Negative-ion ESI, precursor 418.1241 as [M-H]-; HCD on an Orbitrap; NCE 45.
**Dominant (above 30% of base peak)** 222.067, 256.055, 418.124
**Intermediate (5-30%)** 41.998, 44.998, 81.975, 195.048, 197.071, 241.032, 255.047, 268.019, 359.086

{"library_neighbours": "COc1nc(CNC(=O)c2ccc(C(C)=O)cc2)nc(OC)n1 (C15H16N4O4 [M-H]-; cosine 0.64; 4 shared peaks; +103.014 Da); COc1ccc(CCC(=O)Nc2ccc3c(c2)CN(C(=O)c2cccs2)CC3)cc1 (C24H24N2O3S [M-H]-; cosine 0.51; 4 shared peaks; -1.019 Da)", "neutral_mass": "419.1304", "candidate_formulas": "C19H24ClF2NO5 (+0.6 ppm), C20H28ClF2NS2 (-1.4 ppm), C23H21N3O3S (+2.4 ppm); 94 CHNOPSFCl formulas within 5 ppm", "formula": "C23H21N3O3S", "fragments": "359.086 C21H15N2O2S-; 268.019 C13H6N3O2S-; 256.055 C13H10N3OS-; 222.067 C13H8N3O-; 41.998 CNO-", "smiles": "COc1cccc(CCC(=O)Nc2ccc3c(c2)Sc2ncccc2C(=O)N3C)c1"}
